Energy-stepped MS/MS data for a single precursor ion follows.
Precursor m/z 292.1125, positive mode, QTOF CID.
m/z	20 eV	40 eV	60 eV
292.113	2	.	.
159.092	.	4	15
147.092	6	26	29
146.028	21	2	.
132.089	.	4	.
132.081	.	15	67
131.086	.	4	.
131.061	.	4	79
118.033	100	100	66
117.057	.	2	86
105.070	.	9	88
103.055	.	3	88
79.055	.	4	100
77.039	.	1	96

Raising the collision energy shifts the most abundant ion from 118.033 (C4H8NOS+) to 79.055 (C6H7+).
{"adduct": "[M+H]+", "formula": "C14H17N3O2S", "smiles": "CCc1ccc(-c2noc(CSCC(=O)NC)n2)cc1", "name": "2-({[3-(4-ethylphenyl)-1,2,4-oxadiazol-5-yl]methyl}sulfanyl)-N-methylacetamide"}
